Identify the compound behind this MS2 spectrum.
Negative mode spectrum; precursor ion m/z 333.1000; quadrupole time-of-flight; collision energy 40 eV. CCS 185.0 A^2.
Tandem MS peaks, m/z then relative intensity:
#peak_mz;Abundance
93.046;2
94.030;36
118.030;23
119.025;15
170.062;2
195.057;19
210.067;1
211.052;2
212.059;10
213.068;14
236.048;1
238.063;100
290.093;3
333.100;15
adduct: [M-H]-
formula: C18H14N4O3
groups: amide, benzene ring, pyridine
smiles: n1cccc(NC(=O)c2ccc(NC(=O)c3cc[nH]c(=O)c3)cc2)c1
